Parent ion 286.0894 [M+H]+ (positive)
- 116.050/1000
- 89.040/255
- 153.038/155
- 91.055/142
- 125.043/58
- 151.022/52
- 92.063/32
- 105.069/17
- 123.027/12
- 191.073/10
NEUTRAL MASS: 285.0823
CANDIDATE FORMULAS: C16H15NO2S (-0.8 ppm), C14H9F2N5 (-1.7 ppm), C16H12FNO3 (+7.0 ppm), C8H20ClN5S2 (-9.6 ppm); 32 CHNOPSFCl formulas within 10 ppm
FORMULA: C16H15NO2S
DIAGNOSTIC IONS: 91.055 = benzyl/tropylium
RDBE: 10
GROUPS: sulfone; nitrile; benzene ring
SMILES: Cc1ccc(C)c(S(=O)(=O)Cc2ccc(C#N)cc2)c1
INSTRUMENT: Bruker timsTOF Pro 2
COLLISION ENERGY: stepped 20/40/60 eV
CCS: 167.6
